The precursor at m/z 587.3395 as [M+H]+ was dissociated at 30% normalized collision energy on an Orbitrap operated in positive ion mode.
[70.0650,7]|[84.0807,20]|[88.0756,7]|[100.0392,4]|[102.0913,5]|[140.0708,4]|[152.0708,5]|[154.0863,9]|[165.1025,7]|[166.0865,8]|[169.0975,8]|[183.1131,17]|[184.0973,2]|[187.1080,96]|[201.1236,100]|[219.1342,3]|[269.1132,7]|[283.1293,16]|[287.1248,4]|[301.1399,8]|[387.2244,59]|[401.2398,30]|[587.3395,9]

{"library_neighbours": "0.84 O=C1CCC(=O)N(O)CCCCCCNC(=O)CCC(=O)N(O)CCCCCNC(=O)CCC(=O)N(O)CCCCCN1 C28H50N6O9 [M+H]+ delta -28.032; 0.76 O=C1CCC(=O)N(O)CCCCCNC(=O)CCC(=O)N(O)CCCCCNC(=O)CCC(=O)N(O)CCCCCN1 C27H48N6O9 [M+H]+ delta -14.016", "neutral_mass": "586.3326", "candidate_formulas": "C26H46N6O9 (-0.7 ppm), C28H56Cl2N2O4S (-2.7 ppm), C34H47FO7 (+2.8 ppm); 144 CHNOPSFCl formulas within 5 ppm", "formula": "C26H46N6O9", "precursor_ion": "C26H47N6O9+", "class": "Phenylpropanoids and polyketides > Macrolactams", "np_class": "Amino acids and Peptides; Oligopeptides; Cyclic peptides", "smiles": "O=C1CCC(=O)N(O)CCCCCNC(=O)CCC(=O)N(O)CCCCNC(=O)CCC(=O)N(O)CCCCCN1", "name": "desmethylenylnocardamine"}
